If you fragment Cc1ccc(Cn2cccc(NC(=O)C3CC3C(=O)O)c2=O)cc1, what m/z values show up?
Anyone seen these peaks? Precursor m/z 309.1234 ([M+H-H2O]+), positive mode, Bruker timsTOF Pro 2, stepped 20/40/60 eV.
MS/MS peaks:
big peaks, over 30% at m/z 105.070.
mid-size peaks, 5 to 30% at m/z 77.039,79.054,103.055,309.123.
CCS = 171.4
